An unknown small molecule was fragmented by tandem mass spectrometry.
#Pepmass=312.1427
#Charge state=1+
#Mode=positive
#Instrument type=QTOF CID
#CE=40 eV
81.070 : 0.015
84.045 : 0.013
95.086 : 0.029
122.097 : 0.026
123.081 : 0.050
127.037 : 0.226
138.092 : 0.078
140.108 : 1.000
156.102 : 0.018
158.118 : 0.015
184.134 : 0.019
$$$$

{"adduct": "[M+H]+", "formula": "C13H20F3NO4", "smiles": "CC(OCC(F)(F)F)C(=O)N1CCCCC1CCC(=O)O"}
